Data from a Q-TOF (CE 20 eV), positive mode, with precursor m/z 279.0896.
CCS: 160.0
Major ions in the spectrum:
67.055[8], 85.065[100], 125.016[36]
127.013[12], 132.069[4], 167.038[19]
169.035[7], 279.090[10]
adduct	[M+H]+
precursor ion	C14H16ClN2O2+
fragments	167.038 C8H8ClN2+, 132.069 C8H8N2+, 125.016 C7H6Cl+, 85.065 C5H9O+, 67.055 C5H7+
diagnostic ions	125.016 = chlorobenzyl
formula	C14H15ClN2O2
groups	benzene ring, aryl chloride
smiles	c1(Cl)ccc(Cc2noc(C3CCC(C)O3)n2)cc1
